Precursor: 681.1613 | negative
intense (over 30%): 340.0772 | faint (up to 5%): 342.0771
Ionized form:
[2M-H]-
What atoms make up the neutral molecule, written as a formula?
C14H16FN3O4S
Main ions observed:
340.0772 C14H15FN3O4S-
Instrument:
Bruker timsTOF Pro 2
Collision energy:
20 eV
Collision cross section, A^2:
259.2
